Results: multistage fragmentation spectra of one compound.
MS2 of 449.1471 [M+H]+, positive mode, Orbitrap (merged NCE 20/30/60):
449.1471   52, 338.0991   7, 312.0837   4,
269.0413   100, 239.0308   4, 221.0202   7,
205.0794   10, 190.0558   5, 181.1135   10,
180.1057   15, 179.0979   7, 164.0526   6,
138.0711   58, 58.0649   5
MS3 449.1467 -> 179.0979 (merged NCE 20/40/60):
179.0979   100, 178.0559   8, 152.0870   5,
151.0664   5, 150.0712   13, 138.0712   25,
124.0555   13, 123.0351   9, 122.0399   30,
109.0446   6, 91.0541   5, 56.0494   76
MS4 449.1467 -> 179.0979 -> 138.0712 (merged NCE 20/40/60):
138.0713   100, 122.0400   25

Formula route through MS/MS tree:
C21H26FN4O2S2+ -(C11H14N2O2S2)-> C10H12FN2+ -(C2H3N)-> C8H9FN+
{"formula": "C21H25FN4O2S2", "smiles": "Cc1[nH]nc(-c2c(C)sc(C)c2S(=O)(=O)N2CCN(c3ccccc3F)CC2)c1C", "name": "1-{[4-(3,4-DIMETHYL-1H-PYRAZOL-5-YL)-2,5-DIMETHYLTHIOPHEN-3-YL]SULFONYL}-4-(2-FLUOROPHENYL)PIPERAZINE"}
